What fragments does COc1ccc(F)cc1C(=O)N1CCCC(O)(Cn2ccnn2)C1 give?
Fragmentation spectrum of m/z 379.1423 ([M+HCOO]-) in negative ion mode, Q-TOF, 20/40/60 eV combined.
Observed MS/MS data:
intense (above 30% of base peak) at m/z 162.0380 [C9H5FNO-] 218.0619 [C12H9FNO2-].
moderate (5-30%) at m/z 68.0237 [C2H2N3-] 86.0245 110.0232 154.0308 [C7H5FNO2-] 162.0340 164.0810 [C8H10N3O-] 319.1275.
